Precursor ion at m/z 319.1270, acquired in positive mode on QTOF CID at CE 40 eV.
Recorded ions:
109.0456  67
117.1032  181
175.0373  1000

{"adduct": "[M+H]+", "formula": "C14H17F3N2O3", "fragments": "175.0373 C8H6F3O+, 117.1032 C5H13N2O+", "name": "N-(propan-2-yl)-2-{2-[4-(trifluoromethoxy)phenyl]acetamido}acetamide", "smiles": "CC(C)NC(=O)CNC(=O)Cc1ccc(OC(F)(F)F)cc1"}
